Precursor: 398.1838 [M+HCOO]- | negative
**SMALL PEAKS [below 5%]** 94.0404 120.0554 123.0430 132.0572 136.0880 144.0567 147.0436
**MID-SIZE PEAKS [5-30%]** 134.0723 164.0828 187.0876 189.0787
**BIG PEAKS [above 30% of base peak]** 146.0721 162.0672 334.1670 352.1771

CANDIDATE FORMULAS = C19H23N5O2 (+1.2 ppm), C18H28ClN3O2 (-4.0 ppm), C17H22F3N5 (+8.1 ppm), C16H27N5O2S (-8.3 ppm), C11H24FN7O5 (+9.3 ppm); 34 CHNOPSFCl formulas within 10 ppm
FORMULA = C19H23N5O2
PRECURSOR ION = C20H24N5O4-
RDBE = 11
GROUPS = amide, alcohol, benzene ring, indole
NAME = 1-ethyl-N-{[(1S,2S,4R)-2-hydroxy-4-(4H-1,2,4-triazol-3-yl)cyclopentyl]methyl}-1H-indole-3-carboxamide
SMILES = CCn1cc(C(=O)NCC2CC(c3nnc[nH]3)CC2O)c2ccccc21
INSTRUMENT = Bruker timsTOF Pro 2
COLLISION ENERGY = 40 eV
CCS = 192.6
